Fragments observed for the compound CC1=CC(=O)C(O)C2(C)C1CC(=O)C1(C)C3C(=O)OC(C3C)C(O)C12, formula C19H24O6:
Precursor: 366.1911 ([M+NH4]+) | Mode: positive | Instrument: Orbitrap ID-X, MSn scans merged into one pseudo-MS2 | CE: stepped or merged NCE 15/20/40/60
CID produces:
(349.1647;100), (331.1545;18), (303.1596;8), (123.0439;7), (69.0333;3), (189.0701;3), (301.1438;3), (224.1199;3), (313.1441;3), (105.0697;3),
(133.0646;3), (285.1490;3), (135.0804;3), (107.0853;2), (109.0646;2), (196.1248;2)
